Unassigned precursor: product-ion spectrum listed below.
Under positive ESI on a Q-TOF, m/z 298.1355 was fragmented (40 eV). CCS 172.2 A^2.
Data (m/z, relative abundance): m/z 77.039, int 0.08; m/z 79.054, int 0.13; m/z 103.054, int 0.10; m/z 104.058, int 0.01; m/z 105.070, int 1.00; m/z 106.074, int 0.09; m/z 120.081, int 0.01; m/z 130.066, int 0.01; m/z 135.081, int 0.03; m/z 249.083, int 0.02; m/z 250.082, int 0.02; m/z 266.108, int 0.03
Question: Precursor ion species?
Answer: [M+H]+
Question: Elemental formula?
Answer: C17H16FN3O
Question: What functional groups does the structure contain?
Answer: methoxy; aniline nitrogen; benzene ring; pyrimidine; aryl fluoride
Question: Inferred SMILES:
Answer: COCc1cccc(CNc2ncnc3c(F)cccc23)c1
